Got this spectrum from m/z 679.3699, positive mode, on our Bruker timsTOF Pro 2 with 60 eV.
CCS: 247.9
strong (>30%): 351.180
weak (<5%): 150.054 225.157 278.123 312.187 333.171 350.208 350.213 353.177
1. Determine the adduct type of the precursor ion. [2M+H]+
2. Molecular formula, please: C17H21N7O
3. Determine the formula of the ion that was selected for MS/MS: C34H43N14O2+
